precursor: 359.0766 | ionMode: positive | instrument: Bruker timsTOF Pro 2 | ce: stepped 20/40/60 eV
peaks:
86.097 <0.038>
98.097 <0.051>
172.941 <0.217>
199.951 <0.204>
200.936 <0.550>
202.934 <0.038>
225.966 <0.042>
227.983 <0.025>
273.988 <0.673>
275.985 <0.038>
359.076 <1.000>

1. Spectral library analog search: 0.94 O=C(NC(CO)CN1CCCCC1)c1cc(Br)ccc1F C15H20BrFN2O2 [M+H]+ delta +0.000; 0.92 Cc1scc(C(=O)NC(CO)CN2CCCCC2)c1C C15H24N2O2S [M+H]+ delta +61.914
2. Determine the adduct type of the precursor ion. [M+H]+
3. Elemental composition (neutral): C15H20BrFN2O2
4. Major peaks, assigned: 273.988 C10H10BrFNO2+, 225.966 C9H6BrFN+, 200.936 C7H3BrFO+, 199.951 C7H4BrFN+, 172.941 C6H3BrF+, 98.097 C6H12N+, 86.097 C5H12N+
5. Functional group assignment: amide, alcohol, tertiary amine, benzene ring, piperidine, aryl fluoride, aryl bromide
6. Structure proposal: O=C(NC(CO)CN1CCCCC1)c1cc(F)cc(Br)c1
